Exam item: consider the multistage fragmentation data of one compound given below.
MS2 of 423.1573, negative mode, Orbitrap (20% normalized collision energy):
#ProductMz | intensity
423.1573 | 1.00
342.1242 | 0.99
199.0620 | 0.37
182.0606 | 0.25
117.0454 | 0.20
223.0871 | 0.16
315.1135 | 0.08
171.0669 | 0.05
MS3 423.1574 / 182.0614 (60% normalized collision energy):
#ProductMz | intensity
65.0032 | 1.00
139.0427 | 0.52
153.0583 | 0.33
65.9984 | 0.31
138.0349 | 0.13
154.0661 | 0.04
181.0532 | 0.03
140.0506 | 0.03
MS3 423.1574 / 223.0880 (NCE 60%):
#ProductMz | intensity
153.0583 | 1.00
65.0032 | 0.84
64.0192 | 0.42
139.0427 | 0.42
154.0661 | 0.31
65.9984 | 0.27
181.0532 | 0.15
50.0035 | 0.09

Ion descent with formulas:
C24H19N6O2-, minus C10H8N4O gives C14H11N2O-
Which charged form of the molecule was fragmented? [M-H]-. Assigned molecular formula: C24H20N6O2. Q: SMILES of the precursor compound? Cc1ccc(-c2cc(C(=O)NCc3nncn3-c3ccccc3)c3c(C)noc3n2)cc1.
